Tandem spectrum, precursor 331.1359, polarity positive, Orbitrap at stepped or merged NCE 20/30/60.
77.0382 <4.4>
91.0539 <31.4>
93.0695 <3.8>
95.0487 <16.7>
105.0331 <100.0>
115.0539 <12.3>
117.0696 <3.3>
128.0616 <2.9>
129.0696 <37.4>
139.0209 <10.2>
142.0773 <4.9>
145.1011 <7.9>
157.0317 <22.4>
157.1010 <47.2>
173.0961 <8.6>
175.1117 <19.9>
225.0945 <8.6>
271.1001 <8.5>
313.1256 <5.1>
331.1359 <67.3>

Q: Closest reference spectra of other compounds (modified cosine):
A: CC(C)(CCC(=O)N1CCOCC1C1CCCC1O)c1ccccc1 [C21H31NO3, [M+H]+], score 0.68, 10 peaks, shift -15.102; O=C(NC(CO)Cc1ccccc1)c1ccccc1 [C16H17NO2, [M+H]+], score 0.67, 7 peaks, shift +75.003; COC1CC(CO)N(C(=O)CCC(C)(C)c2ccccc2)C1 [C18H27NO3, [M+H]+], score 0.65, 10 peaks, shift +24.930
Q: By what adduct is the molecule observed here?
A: [M+H]+
Q: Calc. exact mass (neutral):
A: 330.1290
Q: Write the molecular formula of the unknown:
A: C19H22O3S
Q: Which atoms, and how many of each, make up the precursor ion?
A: C19H23O3S+
Q: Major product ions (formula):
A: 157.1010 C12H13+; 129.0696 C10H9+; 105.0331 C7H5O+
Q: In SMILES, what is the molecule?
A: Cc1ccc(S(=O)(=O)CCCCCC(=O)c2ccccc2)cc1
